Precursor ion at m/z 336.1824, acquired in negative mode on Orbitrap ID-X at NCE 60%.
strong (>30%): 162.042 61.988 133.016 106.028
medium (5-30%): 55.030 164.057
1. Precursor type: [M-H]-
2. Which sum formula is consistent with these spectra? C19H23N5O
3. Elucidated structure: C1CCCC1(CNc1nc2[nH]ncc2c(=O)[nH]1)c1ccc(C)cc1C
